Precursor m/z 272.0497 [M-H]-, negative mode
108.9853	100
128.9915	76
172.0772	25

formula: C12H13ClFNO3
fragments: 172.0772 C11H10NO-, 128.9915 C6H3ClF-, 108.9853 C6H2Cl-
smiles: O=C(O)C(CC)N(C)C(=O)c1ccc(Cl)c(F)c1
instrument: Orbitrap ID-X
collision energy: 60% (normalized)
